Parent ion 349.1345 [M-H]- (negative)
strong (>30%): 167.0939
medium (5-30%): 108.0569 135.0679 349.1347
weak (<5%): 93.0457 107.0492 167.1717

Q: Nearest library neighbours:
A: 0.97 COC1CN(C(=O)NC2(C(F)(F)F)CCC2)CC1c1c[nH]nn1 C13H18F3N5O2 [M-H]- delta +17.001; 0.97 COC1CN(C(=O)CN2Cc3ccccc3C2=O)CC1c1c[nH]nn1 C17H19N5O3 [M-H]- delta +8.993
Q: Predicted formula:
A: C16H22N4O3S
Q: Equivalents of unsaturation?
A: 8
Q: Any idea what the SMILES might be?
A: COC1CN(S(=O)(=O)Cc2ccc(C)c(C)c2)CC1c1c[nH]nn1
Q: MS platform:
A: Bruker timsTOF Pro 2
Q: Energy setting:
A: stepped 20/40/60 eV
Q: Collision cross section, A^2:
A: 179.5
